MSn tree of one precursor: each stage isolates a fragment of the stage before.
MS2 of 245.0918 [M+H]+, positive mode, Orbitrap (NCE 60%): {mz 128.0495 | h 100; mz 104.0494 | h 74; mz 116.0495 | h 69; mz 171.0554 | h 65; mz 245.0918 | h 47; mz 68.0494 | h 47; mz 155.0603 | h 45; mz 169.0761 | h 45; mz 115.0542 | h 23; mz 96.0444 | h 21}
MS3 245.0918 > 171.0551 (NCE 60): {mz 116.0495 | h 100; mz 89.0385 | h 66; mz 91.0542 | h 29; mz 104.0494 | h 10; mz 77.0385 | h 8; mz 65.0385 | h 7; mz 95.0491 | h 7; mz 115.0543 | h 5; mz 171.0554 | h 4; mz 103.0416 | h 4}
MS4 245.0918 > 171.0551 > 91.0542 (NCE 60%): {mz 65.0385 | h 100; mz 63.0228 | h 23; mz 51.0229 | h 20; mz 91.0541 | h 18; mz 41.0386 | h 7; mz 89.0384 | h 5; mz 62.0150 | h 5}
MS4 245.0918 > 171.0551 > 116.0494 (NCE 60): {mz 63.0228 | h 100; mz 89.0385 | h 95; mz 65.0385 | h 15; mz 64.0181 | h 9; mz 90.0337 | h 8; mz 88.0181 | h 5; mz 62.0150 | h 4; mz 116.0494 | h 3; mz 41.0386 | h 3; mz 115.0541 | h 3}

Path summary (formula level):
C13H13N2O3+ -(C3H6O2)-> C10H7N2O+ -(C2HNO)-> C8H6N+
Suggest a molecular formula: C13H12N2O3. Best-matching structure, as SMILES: C1COCc2c(C(=O)O)nc(-c3ccccc3)n21.
